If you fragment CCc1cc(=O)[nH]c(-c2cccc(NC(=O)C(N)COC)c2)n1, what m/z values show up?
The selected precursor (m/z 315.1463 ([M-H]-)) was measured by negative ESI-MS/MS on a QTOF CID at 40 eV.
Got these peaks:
m/z       Abund
===================
214.0993  1000
213.0912  586
240.0778  245
315.1470  212
226.0982  139
199.0754  79
228.1137  71
218.0943  56
240.1142  53
224.0829  53
117.0449  50
242.0944  30
238.0979  30
255.1259  29
269.1046  28
